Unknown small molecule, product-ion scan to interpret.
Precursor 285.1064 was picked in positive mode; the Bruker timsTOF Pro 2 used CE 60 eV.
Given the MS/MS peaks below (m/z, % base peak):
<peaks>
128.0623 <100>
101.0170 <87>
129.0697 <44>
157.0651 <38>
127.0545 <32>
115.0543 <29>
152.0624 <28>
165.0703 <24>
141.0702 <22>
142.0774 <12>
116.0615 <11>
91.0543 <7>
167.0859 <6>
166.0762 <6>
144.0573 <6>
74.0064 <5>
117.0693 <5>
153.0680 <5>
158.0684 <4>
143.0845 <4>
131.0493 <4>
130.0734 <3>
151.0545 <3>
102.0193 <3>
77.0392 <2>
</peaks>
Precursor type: [M+H]+
What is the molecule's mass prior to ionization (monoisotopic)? 284.0983
Assign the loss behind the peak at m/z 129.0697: C6H8N2OS
Diagnostic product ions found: 91.0543 = benzyl/tropylium
Identify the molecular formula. C16H16N2OS
Which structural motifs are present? amide; benzene ring; thiazole
Connectivity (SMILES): O=C(Nc1nccs1)C1CC12CCCc1ccccc12
